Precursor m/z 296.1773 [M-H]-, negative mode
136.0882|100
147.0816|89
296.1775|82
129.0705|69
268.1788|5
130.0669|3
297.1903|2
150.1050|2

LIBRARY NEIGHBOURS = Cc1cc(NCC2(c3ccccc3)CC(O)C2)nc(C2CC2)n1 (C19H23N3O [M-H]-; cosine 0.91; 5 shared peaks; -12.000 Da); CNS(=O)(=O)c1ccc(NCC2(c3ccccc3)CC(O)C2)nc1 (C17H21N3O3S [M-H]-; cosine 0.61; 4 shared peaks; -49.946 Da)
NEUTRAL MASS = 297.1841
FORMULA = C18H23N3O
SMILES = c1(NCC2(c3ccccc3)CC(O)C2)ccnc(C(C)C)n1
INSTRUMENT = Bruker timsTOF Pro 2
COLLISION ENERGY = 20 eV
CCS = 177.2
